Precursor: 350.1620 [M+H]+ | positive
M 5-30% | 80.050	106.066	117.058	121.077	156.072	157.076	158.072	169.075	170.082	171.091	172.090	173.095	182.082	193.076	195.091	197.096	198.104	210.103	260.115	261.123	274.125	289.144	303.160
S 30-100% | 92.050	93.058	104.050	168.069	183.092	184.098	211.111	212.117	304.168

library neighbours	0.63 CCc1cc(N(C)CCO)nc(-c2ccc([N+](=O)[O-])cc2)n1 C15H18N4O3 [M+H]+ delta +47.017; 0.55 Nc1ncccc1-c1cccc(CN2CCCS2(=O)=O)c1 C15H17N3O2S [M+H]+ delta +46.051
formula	C19H19N5O2
fragments	304.168 C19H20N4+, 184.098 C12H12N2+, 183.092 C12H11N2+, 93.058 C6H7N+, 92.050 C6H6N+
groups	nitro, benzene ring, pyridine, pyrimidine
smiles	CCc1cc(N(C)Cc2ccccn2)nc(-c2ccc([N+](=O)[O-])cc2)n1
instrument	Bruker timsTOF Pro 2
collision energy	60 eV
ccs	188.5
